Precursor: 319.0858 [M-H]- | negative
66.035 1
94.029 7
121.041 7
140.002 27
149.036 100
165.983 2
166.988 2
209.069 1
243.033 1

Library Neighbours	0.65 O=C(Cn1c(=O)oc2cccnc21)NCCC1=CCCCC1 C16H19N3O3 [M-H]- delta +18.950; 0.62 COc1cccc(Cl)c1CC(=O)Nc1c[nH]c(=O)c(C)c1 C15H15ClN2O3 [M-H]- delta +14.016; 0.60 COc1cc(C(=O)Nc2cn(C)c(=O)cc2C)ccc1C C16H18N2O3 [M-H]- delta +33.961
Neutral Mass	320.0928
Candidate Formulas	C16H17ClN2O3 (+1.0 ppm), C10H20F3N2O2PS (-1.4 ppm), C12H21ClF3O2P (+3.4 ppm); 76 CHNOPSFCl formulas within 10 ppm
Formula	C16H17ClN2O3
Precursor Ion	C16H16ClN2O3-
Smiles	CCOc1c(Cl)cccc1CC(=O)Nc1c[nH]c(=O)c(C)c1
Name	2-(3-chloro-2-ethoxyphenyl)-N-(5-methyl-6-oxo-1,6-dihydropyridin-3-yl)acetamide
Instrument	Bruker timsTOF Pro 2
Collision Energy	60 eV
Ccs	177.4
